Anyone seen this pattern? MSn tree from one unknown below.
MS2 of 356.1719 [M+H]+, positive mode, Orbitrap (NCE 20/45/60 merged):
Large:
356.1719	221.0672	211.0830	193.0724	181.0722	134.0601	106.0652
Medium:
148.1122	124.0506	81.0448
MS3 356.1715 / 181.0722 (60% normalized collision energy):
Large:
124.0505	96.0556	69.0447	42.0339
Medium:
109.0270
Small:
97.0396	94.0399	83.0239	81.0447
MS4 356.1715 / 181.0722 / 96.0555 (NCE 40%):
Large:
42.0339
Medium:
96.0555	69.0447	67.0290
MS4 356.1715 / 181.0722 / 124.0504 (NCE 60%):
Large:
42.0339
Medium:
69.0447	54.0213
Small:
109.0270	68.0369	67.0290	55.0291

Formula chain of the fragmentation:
C18H22N5O3+, minus C11H13NO gives C7H9N4O2+, minus C2H3NO gives C5H6N3O+
1. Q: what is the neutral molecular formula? C18H21N5O3
2. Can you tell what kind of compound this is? Organoheterocyclic compounds > Imidazopyrimidines > Purines and purine derivatives
3. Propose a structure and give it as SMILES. CC(C)c1ccc(NC(=O)Cn2cnc3c2c(=O)n(C)c(=O)n3C)cc1
